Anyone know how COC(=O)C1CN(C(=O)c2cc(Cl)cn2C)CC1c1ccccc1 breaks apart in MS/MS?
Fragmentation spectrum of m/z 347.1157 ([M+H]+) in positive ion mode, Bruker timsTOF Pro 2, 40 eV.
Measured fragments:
{"mz": [142.0060, 114.0109, 129.0704, 78.0338, 86.9997],
 "y": [100, 10, 5, 5, 4],
 "label": ["C6H5ClNO+", "C5H5ClN+", "C10H9+", "C5H4N+", ""]}
CCS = 176.4
